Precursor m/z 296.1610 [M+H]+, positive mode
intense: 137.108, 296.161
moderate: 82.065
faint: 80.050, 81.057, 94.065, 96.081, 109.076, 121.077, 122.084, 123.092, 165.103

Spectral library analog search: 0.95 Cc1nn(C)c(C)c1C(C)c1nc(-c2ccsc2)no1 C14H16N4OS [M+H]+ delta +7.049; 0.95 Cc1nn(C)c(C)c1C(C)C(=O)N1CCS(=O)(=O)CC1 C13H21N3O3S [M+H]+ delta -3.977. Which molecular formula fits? C14H21N3O4. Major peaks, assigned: 137.108 C8H13N2+, 123.092 C7H11N2+, 122.084 C7H10N2+, 82.065 C5H8N+. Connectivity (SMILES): Cc1nn(C)c(C)c1C(C)C(=O)N1CCOC(C(=O)O)C1. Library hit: 4-[2-(1,3,5-trimethyl-1H-pyrazol-4-yl)propanoyl]morpholine-2-carboxylic acid. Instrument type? Bruker timsTOF Pro 2. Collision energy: stepped 20/40/60 eV. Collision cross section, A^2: 164.4.
